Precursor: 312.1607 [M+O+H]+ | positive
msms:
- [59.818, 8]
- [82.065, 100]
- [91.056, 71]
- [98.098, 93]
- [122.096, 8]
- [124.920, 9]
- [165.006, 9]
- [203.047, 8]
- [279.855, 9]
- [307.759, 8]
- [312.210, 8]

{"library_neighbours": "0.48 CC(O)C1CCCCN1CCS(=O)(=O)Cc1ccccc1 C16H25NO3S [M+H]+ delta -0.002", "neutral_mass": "295.1584", "formula": "C16H22FNO3", "smiles": "CC(O)(CN1CCC(Cc2ccc(F)cc2)CC1)C(=O)O", "name": "3-{4-[(4-fluorophenyl)methyl]piperidin-1-yl}-2-hydroxy-2-methylpropanoic acid", "instrument": "Bruker timsTOF Pro 2", "collision_energy": "stepped 20/40/60 eV", "ccs": "144.4"}
